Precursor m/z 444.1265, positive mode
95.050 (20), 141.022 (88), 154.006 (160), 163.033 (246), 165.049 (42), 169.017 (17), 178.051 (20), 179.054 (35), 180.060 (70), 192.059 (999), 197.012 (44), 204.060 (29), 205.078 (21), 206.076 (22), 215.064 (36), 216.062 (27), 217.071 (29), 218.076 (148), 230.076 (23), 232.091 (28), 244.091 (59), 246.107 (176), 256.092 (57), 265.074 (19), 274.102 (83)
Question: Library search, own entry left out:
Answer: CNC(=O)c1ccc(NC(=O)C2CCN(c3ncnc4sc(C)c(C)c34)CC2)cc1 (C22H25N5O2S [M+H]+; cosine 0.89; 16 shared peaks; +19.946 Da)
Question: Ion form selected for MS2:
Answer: [M+H]+
Question: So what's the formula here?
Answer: C21H22ClN5O2S
Question: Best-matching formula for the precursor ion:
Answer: C21H23ClN5O2S+
Question: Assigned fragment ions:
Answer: 244.091 C13H14N3S+, 197.012 C8H6ClN2O2+, 192.059 C9H10N3S+, 180.060 C8H10N3S+, 165.049 C8H9N2S+
Question: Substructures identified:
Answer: amide; benzene ring; piperidine; thiophene; pyrimidine; aryl chloride
Question: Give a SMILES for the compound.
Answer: Cc1sc2ncnc(N3CCC(C(=O)Nc4ccc(C(N)=O)c(Cl)c4)CC3)c2c1C
Question: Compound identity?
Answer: N-(4-carbamoyl-3-chlorophenyl)-1-{5,6-dimethylthieno[2,3-d]pyrimidin-4-yl}piperidine-4-carboxamide
Question: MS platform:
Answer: Bruker timsTOF Pro 2
Question: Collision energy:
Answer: 60 eV
Question: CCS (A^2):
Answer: 188.4
